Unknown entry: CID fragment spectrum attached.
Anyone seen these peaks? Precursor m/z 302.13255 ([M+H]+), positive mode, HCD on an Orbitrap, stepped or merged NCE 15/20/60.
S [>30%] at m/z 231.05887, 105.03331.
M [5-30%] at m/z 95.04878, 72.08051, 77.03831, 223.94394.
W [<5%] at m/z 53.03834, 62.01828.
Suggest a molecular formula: C16H19N3OS. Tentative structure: Cc1nc(NC(=O)c2ccccc2)sc1CN1CCCC1.
